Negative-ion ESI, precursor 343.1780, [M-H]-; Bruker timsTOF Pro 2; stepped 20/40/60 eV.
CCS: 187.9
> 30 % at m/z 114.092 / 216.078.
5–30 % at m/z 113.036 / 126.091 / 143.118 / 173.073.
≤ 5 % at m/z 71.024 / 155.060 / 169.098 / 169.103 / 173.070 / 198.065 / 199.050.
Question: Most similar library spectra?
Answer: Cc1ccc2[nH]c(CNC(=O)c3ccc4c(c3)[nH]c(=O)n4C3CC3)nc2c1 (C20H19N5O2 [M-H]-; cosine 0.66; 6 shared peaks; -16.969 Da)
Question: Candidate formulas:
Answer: C18H24N4O3 (+1.3 ppm), C17H28O7 (+5.2 ppm), C16H31F3S2 (+9.7 ppm); 44 CHNOPSFCl formulas within 10 ppm
Question: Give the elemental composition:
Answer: C18H24N4O3
Question: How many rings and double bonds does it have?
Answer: 9
Question: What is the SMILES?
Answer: CCC(C)NC(=O)CCNC(=O)NCc1cc(-c2ccccc2)no1
